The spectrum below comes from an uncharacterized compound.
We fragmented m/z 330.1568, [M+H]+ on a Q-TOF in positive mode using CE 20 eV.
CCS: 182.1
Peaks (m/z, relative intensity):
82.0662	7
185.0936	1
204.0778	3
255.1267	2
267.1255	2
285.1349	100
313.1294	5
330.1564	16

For [M+H]+ the neutral molecule weighs 330.1568 - 1.0073 = 329.1495.
Within 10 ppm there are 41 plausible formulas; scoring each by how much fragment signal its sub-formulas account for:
C13H20FN5O4 -1.2 ppm, 100%
C16H19N5O3 +2.2 ppm, 100%
C14H24N3O4P -2.8 ppm, 100%
Candidate C16H19N5O3 preferred (+2.2 ppm, RDBE 10); candidates such as C13H20FN5O4 achieve the same coverage only with more heteroatom kinds.
Assigned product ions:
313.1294 C16H17N4O3+, loss of ammonia (H3N)
285.1349 C15H17N4O2+, loss of formamide (or NH3 + CO) (CH3NO)
82.0662 C5H8N+, loss of C11H12N4O3
Best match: NC(=O)C1(NC(=O)Cn2cnc(-c3ccccc3)n2)CCOCC1 [C16H19N5O3]
